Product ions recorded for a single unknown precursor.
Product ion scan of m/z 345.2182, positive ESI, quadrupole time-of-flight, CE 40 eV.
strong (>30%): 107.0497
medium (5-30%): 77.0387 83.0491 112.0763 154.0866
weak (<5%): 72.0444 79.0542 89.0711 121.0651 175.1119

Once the [M+H]+ adduct is accounted for, M = 345.2182 - 1.0073 = 344.2109 Da.
Considering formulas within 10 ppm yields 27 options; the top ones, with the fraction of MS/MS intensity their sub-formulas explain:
C13H28N8OS +0.7 ppm, 100%
C20H28N2O3 +2.7 ppm, 100%
C14H29N6O2P +5.7 ppm, 100%
Result: C20H28N2O3 (+2.7 ppm, RDBE 8). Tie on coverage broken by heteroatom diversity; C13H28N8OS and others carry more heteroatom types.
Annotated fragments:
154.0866 C8H12NO2+, loss of C12H17NO
112.0763 C6H10NO+, loss of C14H19NO2
107.0497 C7H7O+, loss of C13H22N2O2
83.0491 C5H7O+, loss of C15H22N2O2
77.0387 C6H5+, loss of C14H24N2O3; phenyl
Fragments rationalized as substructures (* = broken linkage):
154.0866 *C(=O)CCNC(=O)C1CC1C
112.0763 *CNC(=O)C1CC1C
107.0497 *Cc1ccccc1O*
83.0491 *C(=O)C1CC1C
Top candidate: N-{[2-(cyclopentyloxy)phenyl]methyl}-3-[(2-methylcyclopropyl)formamido]propanamide, C20H28N2O3, SMILES CC1CC1C(=O)NCCC(=O)NCc1ccccc1OC1CCCC1
